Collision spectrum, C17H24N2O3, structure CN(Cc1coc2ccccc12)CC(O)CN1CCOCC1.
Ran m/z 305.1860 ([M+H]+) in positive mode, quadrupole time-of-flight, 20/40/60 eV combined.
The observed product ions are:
high (>30%) | 131.0496 [C9H7O+]
mid (5-30%) | 77.0386 [C6H5+] 100.0760 [C5H10NO+] 103.0545 [C8H7+] 144.1022 [C7H14NO2+] 218.1178 [C13H16NO2+] 305.1868 [C17H25N2O3+]
low (<5%) | 176.1076 [C11H14NO+]
